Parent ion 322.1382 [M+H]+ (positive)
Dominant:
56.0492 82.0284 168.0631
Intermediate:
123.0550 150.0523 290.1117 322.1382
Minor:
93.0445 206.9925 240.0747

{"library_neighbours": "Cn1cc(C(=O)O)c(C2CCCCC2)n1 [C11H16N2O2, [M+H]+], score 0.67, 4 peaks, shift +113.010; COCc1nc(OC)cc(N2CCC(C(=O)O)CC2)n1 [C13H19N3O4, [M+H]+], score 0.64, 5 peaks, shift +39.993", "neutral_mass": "321.1300", "formula": "C13H18F3N3O3", "fragments": "168.0631 C6H9F3NO+, 150.0523 C6H7F3N+, 56.0492 C3H6N+", "rdbe": "5", "groups": "alcohol, methoxy, piperidine, pyrimidine, trifluoromethyl", "smiles": "COCc1nc(OC)cc(N2CCC(O)(C(F)(F)F)CC2)n1", "name": "1-[6-methoxy-2-(methoxymethyl)pyrimidin-4-yl]-4-(trifluoromethyl)piperidin-4-ol", "instrument": "Orbitrap ID-X", "collision_energy": "NCE 45"}
